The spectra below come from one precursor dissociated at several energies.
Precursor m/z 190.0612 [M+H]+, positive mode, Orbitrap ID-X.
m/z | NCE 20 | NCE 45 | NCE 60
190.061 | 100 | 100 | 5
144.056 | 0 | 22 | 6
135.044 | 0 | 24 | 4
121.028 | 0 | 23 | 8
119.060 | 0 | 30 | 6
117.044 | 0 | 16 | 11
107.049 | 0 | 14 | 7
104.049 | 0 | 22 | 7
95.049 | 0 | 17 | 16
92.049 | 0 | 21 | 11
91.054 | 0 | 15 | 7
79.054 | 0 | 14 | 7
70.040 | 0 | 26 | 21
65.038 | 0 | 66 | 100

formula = C9H7N3O2
smiles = c1ncn(-c2cccc(C(=O)O)c2)n1
